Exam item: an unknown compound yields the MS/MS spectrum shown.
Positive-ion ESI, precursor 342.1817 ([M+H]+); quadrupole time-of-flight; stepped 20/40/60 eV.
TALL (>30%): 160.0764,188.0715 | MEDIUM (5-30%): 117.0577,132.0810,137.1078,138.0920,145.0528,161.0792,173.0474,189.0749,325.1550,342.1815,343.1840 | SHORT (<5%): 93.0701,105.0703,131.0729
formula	C19H23N3O3
smiles	CC1(C)C(=O)Nc2cc(C(=O)NC3CCC(=O)NC3C3CC3)ccc21
name	N-[(2S,3R)-2-cyclopropyl-6-oxopiperidin-3-yl]-3,3-dimethyl-2-oxo-2,3-dihydro-1H-indole-6-carboxamide
